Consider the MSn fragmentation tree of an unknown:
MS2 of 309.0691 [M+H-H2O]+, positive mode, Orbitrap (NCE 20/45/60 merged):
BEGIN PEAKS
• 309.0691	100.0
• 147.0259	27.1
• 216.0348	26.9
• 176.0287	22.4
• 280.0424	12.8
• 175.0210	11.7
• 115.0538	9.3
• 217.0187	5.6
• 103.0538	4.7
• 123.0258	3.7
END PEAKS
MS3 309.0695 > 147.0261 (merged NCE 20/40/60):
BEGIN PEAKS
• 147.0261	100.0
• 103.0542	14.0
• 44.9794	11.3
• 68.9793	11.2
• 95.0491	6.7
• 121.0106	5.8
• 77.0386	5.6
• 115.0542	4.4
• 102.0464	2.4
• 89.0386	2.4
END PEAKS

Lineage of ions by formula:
C17H13N2O2S+ -(C8H6N2O2)-> C9H7S+
1. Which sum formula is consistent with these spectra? C17H14N2O3S
2. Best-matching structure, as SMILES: OC(CNc1nc2ccccc2o1)c1ccc(-c2ccco2)s1
